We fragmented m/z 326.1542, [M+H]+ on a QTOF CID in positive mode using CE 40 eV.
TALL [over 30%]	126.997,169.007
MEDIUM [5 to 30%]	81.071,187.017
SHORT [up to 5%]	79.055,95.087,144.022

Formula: C15H23N3O3S
Name: N-(1-cyclohexyl-3-hydroxypropyl)-2-acetamido-1,3-thiazole-4-carboxamide
Smiles: CC(=O)Nc1nc(C(=O)NC(CCO)C2CCCCC2)cs1
